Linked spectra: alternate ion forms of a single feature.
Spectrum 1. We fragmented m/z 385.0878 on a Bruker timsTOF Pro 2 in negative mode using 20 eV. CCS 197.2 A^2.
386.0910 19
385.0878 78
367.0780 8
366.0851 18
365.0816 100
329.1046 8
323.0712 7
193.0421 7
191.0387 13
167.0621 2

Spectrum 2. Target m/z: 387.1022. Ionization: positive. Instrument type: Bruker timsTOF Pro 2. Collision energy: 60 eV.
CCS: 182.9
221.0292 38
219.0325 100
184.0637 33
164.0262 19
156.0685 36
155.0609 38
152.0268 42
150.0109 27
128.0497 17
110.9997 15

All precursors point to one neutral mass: 386.0951 from 385.0878 as [M-H]-, 386.0949 from 387.1022 as [M+H]+.
{"formula": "C19H16ClFN4O2", "fragments": "from the [M+H]+ precursor, 219.0325 C11H8ClN2O+, 155.0609 C10H7N2+, 110.9997 C6H4Cl+", "smiles": "n1cc(C(=O)Nc2cc(NC(C)=O)ccc2F)c(C)n1-c1ccccc1Cl"}
